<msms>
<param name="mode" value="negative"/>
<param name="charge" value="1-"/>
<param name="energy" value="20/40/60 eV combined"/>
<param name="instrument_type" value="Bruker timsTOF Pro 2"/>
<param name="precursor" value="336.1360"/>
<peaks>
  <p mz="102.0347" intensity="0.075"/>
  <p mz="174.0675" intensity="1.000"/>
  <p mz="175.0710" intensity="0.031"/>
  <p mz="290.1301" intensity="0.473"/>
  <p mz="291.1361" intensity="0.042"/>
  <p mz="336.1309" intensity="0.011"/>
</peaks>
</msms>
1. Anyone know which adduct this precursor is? [M+HCOO]-
2. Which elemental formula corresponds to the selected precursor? C19H18N3O3-
3. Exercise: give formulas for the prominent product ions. 290.1301 C18H16N3O-; 174.0675 C9H8N3O-; 102.0347 C7H4N-
4. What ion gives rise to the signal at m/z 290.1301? C18H16N3O-
5. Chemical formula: C18H17N3O
6. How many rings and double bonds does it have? 12
7. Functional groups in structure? nitrile; urea; benzene ring
8. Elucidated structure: N#Cc1ccc(CNC(=O)NC2Cc3ccccc3C2)cc1
